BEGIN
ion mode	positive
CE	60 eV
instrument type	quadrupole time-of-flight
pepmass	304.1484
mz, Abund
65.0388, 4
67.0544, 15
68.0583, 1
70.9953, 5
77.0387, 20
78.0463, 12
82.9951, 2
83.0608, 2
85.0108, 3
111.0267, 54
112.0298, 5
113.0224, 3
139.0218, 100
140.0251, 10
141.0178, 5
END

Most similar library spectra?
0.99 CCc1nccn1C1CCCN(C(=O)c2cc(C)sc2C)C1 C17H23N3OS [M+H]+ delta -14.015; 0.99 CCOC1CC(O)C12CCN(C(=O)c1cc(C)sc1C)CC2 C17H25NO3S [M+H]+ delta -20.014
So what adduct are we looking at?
[M+H]+
Formulas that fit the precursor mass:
C16H21N3OS (+1.9 ppm), C10H23F2N3O3S (-5.6 ppm), C7H20F2N7O2P (+8.9 ppm); 28 CHNOPSFCl formulas within 10 ppm
Chemical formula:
C16H21N3OS
Key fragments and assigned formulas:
139.0218 C7H7OS+, 111.0267 C6H7S+, 67.0544 C5H7+, 65.0388 C5H5+
Going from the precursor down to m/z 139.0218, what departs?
C9H15N3
Predicted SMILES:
c1cn(C2CCCN(C(=O)c3cc(C)sc3C)C2)c(C)n1
